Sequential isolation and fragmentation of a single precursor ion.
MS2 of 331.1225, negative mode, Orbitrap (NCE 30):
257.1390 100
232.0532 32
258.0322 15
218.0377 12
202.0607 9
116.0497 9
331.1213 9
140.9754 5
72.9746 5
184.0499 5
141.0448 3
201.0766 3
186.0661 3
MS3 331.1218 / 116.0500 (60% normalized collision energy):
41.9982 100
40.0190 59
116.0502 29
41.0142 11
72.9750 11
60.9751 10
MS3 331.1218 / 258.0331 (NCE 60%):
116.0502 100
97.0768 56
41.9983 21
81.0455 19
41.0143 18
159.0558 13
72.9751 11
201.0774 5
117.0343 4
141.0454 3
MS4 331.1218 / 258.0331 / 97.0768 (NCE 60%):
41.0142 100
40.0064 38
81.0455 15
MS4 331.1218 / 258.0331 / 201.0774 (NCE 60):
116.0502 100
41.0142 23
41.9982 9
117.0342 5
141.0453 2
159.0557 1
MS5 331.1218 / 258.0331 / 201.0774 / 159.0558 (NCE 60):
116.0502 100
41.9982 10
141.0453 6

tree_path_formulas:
C16H19N4O2S-, minus C4H11N gives C12H8N3O2S-
{"adduct": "[M-H]-", "formula": "C16H20N4O2S", "smiles": "CC(C)(C)NC(=O)CSc1nc(=O)c(-c2ccccc2)c(N)[nH]1"}
